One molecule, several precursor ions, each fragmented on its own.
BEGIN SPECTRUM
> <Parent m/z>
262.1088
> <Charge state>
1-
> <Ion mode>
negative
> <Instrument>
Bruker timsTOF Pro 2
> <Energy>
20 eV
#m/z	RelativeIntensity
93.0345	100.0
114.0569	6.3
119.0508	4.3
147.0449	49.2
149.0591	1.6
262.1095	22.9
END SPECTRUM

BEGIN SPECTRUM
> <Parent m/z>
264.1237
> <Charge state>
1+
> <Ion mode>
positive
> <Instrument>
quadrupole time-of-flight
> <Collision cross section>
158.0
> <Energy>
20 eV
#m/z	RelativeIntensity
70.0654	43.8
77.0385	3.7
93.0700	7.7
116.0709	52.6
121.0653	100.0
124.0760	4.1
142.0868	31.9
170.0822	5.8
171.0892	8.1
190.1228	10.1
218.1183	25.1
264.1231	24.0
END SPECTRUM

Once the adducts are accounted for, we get 263.1161 from 262.1088 as [M-H]-; 263.1164 from 264.1237 as [M+H]+.
1. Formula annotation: C14H17NO4
2. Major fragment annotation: from the [M-H]- precursor, 147.0449 C9H7O2-; 119.0508 C8H7O-; 114.0569 C5H8NO2-; 93.0345 C6H5O-
3. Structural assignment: C(=O)(C(C)Oc1ccccc1)N1CCCC1C(=O)O
